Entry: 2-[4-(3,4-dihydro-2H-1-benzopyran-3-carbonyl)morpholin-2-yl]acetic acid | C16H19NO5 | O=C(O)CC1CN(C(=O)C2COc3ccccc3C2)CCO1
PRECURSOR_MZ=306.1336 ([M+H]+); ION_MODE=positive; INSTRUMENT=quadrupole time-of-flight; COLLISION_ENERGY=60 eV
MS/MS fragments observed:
strong (>30%): 105.0707 77.0386
medium (5-30%): 79.0545 103.0551 86.0601 133.0660 115.0554
weak (<5%): 85.0284 91.0548 107.0490
